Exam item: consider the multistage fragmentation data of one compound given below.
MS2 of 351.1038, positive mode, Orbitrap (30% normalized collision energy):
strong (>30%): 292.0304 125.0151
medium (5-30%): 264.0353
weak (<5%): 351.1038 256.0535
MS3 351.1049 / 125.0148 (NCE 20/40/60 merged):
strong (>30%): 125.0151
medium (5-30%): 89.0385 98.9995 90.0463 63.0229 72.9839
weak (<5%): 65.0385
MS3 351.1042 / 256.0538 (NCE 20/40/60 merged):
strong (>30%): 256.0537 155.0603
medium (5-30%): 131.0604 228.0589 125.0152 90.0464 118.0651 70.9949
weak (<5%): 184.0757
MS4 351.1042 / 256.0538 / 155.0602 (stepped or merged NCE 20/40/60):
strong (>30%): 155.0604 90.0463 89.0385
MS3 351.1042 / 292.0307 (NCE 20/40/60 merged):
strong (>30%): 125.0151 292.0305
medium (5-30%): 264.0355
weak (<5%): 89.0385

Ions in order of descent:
C16H20ClN4OS+, minus C9H14N4OS gives C7H6Cl+
C16H20ClN4OS+, minus C3H10ClN gives C13H10N3OS+
C16H20ClN4OS+, minus C3H9N gives C13H11ClN3OS+
adduct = [M+H]+
formula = C16H19ClN4OS
smiles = CCCNC(=O)CSc1cc(NCc2ccc(Cl)cc2)ncn1
